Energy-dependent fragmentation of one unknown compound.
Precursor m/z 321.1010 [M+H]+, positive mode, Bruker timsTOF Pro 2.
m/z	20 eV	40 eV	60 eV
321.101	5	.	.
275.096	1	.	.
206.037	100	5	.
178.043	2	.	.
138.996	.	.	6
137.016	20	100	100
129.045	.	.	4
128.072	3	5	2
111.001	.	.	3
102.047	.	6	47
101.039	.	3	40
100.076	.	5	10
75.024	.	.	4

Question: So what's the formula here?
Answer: C16H17ClN2O3
Question: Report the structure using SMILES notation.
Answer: Cc1nc(CN2CCCC2C(=O)O)oc1-c1ccc(Cl)cc1
